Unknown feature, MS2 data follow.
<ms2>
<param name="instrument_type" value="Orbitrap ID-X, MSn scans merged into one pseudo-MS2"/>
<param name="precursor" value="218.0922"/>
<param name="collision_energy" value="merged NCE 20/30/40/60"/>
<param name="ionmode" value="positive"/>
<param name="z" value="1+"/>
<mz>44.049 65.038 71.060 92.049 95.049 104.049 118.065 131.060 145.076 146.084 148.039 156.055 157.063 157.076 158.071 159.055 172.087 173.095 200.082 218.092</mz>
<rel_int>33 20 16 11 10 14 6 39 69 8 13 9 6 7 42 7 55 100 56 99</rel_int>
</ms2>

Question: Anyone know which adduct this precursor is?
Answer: [M+H]+
Question: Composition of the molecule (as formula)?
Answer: C11H11N3O2
Question: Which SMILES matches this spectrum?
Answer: Cn1cc(Nc2cccc(C(=O)O)c2)cn1
